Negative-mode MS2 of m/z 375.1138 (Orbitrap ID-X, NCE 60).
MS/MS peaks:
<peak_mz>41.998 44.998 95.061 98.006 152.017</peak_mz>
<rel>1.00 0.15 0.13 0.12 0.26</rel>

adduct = [M+HCOO]-
candidate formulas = C9H18N10S2 (-0.4 ppm), C16H18N4O2S (+1.7 ppm), C15H20ClFN2O3 (+2.9 ppm), C14H20FN2O4P (+3.4 ppm); 30 CHNOPSFCl formulas within 5 ppm
formula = C16H18N4O2S
fragments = 98.006 C4H4NS-; 41.998 CNO-
rdbe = 10
